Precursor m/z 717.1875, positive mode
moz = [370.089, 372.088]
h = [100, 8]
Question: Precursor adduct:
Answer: [2M+Na]+
Question: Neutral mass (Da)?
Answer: 347.0991
Question: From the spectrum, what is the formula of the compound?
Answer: C18H18FNO3S
Question: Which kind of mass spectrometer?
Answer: Bruker timsTOF Pro 2
Question: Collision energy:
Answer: 40 eV
Question: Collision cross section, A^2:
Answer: 258.6
